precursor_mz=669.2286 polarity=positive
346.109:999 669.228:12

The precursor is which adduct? [2M+Na]+. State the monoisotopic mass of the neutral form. 323.1191. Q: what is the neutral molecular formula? C16H21NO4S. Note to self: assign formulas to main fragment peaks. 346.109 C16H21NNaO4S+. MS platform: Bruker timsTOF Pro 2. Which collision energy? 20 eV. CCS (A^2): 250.3.
